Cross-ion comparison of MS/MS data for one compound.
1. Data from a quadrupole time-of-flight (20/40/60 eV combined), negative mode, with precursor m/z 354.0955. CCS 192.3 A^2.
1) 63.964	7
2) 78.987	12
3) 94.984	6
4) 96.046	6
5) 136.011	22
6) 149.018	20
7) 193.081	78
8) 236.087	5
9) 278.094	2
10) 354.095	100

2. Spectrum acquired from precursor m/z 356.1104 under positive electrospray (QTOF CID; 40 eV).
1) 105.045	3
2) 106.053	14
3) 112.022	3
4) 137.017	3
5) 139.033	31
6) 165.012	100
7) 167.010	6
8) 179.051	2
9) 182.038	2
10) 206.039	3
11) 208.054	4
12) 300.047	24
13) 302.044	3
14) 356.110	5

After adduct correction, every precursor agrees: 355.1028 from 354.0955 as [M-H]-, 355.1031 from 356.1104 as [M+H]+.
1. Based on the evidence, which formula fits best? C15H21N3O3S2
2. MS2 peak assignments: from the [M+H]+ precursor, 300.047 C11H14N3O3S2+, 208.054 C9H10N3OS+, 165.012 C7H5N2OS+, 139.033 C6H7N2S+
3. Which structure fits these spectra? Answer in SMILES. CC(C)Cn1nc(C)c2cc(C(=O)NC3CCS(=O)(=O)C3)sc21
4. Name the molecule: N-(1,1-dioxo-1lambda6-thiolan-3-yl)-3-methyl-1-(2-methylpropyl)-1H-thieno[2,3-c]pyrazole-5-carboxamide
